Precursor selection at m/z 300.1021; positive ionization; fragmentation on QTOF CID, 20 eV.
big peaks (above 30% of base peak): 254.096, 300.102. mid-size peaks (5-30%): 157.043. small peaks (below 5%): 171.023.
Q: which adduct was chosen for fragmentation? [M+H]+. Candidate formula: C12H17N3O4S. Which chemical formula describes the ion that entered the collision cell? C12H18N3O4S+. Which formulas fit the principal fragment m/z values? 254.096 C11H16N3O2S+. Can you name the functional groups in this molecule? carboxylic acid, sulfonamide, piperidine, imidazole. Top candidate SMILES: O=C(O)C1CCCCN1S(=O)(=O)c1cnc2n1CCC2.
